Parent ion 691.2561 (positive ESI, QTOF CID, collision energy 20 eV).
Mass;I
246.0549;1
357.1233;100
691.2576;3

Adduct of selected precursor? [2M+Na]+
Exact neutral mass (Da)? 334.1329
Identify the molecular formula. C17H19FN2O4
